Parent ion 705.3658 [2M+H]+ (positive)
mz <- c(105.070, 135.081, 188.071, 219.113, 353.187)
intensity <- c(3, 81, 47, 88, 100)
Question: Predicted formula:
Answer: C21H24N2O3
Question: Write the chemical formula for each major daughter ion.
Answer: 353.187 C21H25N2O3+; 219.113 C12H15N2O2+; 135.081 C9H11O+
Question: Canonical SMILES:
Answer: COc1ccccc1C(C)N(C)C(=O)c1cccc(N2CCCC2=O)c1
Question: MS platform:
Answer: Bruker timsTOF Pro 2
Question: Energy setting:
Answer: 20/40/60 eV combined
Question: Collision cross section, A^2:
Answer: 262.6
